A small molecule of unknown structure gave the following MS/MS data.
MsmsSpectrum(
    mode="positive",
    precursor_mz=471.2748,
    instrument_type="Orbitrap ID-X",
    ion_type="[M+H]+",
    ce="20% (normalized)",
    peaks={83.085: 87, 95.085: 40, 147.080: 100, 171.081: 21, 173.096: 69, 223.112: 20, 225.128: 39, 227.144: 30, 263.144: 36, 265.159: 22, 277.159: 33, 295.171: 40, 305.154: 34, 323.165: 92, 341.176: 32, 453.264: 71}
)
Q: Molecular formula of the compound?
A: C28H38O6
Q: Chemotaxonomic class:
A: Hydroxysteroids
Q: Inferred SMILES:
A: CC12C=CC(=O)C=C1CCC1C2C(O)CC2(C)C1CC1OC(C3CCCCC3)OC12C(=O)CO
Q: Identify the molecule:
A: Desisobutyrylciclesonide
